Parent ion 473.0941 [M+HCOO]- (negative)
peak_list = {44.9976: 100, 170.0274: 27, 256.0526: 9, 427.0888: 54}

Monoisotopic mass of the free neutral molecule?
428.0961
Which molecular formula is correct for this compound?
C22H21ClN2O3S
Which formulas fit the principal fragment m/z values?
427.0888 C22H20ClN2O3S-; 256.0526 C15H11ClNO-; 170.0274 C7H8NO2S-
Structure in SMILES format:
CS(=O)(=O)N(Cc1ccc(C(=O)NCc2ccccc2Cl)cc1)c1ccccc1
Instrument:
Orbitrap ID-X
Energy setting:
NCE 20%
